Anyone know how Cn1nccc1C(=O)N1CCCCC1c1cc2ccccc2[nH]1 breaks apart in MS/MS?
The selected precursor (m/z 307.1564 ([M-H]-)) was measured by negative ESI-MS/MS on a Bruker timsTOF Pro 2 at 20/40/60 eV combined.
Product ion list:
124.0511 (27), 129.0581 (2), 155.0734 (4), 156.0815 (2), 166.0662 (8), 182.0975 (48), 225.1038 (29), 307.1572 (100)
